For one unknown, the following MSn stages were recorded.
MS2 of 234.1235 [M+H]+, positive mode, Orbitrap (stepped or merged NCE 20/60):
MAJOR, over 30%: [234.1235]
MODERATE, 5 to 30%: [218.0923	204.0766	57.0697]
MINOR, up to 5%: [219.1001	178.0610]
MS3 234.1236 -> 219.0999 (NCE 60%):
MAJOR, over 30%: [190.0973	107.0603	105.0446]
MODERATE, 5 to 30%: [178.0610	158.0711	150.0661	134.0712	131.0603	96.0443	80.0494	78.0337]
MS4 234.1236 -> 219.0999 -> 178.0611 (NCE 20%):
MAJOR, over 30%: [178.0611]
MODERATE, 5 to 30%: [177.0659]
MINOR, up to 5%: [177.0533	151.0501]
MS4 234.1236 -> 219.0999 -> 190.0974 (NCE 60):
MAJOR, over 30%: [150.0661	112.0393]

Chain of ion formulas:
C12H16N3O2+ -(CH3)-> C11H13N3O2+ -(C3H5)-> C8H8N3O2+
C12H16N3O2+ -(CH3)-> C11H13N3O2+ -(CHO)-> C10H12N3O+
Q: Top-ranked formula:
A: C12H15N3O2
Q: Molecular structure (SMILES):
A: Cn1nc(C(C)(C)C)c2cc(C(=O)O)cnc21
Q: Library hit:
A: 3-tert-butyl-1-methyl-1H-pyrazolo[3,4-b]pyridine-5-carboxylic acid
